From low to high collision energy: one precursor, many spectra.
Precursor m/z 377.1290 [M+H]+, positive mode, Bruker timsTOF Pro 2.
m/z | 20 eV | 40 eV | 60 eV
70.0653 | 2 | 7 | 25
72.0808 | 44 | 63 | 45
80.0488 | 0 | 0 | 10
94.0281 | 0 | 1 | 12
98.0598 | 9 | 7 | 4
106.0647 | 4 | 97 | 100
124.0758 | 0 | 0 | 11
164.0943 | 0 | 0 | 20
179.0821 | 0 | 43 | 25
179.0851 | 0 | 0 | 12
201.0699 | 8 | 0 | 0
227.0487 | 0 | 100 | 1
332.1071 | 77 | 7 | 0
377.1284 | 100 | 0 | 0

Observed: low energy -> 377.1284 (C17H21N4O4S+) base peak; high energy -> 106.0647 (C7H8N+) base peak.
fragments: 332.1071 C16H18N3O3S+; 227.0487 C9H11N2O3S+; 164.0943 C9H12N2O+; 106.0647 C7H8N+; 94.0281 C5H4NO+; 80.0488 C5H6N+; 72.0808 C4H10N+; 70.0653 C4H8N+
formula: C17H20N4O4S
smiles: NC(=O)Cc1ccc(NS(=O)(=O)c2c[nH]c(C(=O)N3CCCC3)c2)cc1
